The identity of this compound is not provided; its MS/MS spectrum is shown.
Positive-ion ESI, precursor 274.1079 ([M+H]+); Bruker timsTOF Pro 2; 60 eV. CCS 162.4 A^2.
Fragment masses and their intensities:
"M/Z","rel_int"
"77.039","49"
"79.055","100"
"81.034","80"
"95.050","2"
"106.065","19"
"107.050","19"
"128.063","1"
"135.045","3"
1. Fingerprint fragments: 77.039 = phenyl
2. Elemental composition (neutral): C15H15NO4
3. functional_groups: carboxylic acid; amide; benzene ring; furan
4. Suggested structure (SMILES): O=C(CCc1ccco1)NC(C(=O)O)c1ccccc1
